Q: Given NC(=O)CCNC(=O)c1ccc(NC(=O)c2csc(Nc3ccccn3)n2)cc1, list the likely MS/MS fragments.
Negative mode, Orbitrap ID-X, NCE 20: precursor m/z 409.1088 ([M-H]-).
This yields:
<mzs>161.0350 176.0282 232.0720 338.0711 409.1088</mzs>
<intensities>9 14 22 5 100</intensities>
<assignment>"C8H5N2O2-" "C8H6N3S-" "C11H10N3O3-" "C16H12N5O2S-" "C19H17N6O3S-"</assignment>
